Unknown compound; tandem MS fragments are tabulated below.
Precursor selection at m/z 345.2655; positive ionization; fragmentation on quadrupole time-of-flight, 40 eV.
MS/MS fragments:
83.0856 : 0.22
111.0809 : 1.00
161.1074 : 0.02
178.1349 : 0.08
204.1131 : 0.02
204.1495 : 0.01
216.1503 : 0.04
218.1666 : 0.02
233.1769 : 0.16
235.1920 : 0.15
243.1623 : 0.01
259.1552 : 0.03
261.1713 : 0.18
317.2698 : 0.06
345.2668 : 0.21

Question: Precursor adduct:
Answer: [M+H]+
Question: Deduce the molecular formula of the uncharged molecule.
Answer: C20H32N4O
Question: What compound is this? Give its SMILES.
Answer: CCCC1(C(=O)N2CCC(c3cc(C4CCNCC4)n[nH]3)CC2)CC1
